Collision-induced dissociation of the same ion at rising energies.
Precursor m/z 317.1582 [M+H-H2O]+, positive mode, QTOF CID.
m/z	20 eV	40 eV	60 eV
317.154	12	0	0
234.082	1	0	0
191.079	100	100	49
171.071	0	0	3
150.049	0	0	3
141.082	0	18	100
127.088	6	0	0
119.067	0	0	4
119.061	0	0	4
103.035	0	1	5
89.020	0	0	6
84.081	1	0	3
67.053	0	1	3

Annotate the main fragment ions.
191.079 C8H10F3N2+
Candidate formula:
C14H21F3N4O2
Molecular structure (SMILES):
Cc1nn(C)c(C)c1C(NC(=O)NCC1(CO)CC1)C(F)(F)F
